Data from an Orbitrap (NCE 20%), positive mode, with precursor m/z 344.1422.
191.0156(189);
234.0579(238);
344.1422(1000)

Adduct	[M+H]+
Formula	C18H21N3O2S
Rdbe	10
Smiles	CCn1cc(CN(C)S(=O)(=O)c2ccc3ccccc3c2)c(C)n1
